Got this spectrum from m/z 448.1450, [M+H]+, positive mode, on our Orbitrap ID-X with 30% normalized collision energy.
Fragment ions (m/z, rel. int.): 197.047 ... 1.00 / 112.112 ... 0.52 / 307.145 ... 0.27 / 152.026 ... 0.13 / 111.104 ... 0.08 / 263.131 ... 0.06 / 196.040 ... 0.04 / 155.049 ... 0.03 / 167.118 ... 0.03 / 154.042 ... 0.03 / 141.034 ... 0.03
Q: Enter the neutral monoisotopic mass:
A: 447.1383
Q: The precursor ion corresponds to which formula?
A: C22H27ClN3O3S+
Q: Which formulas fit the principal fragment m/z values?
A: 197.047 C9H10ClN2O+; 152.026 C8H7ClN+; 112.112 C7H14N+
Q: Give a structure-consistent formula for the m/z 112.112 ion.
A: C7H14N+
Q: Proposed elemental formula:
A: C22H26ClN3O3S
Q: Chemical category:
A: Benzene and substituted derivatives / Sulfanilides
Q: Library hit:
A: N-(4-chloro-2-methylphenyl)-N-[2-(2-cycloheptylidenehydrazino)-2-oxoethyl]benzenesulfonamide
Q: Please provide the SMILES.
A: C(=O)(CN(c1ccc(Cl)cc1C)S(=O)(=O)c1ccccc1)NN=C1CCCCCC1
